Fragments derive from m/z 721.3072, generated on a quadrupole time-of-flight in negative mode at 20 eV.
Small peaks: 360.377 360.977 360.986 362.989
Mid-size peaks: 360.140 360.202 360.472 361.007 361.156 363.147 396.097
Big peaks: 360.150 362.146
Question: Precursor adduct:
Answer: [2M-H]-
Question: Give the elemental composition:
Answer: C19H24ClN3O2
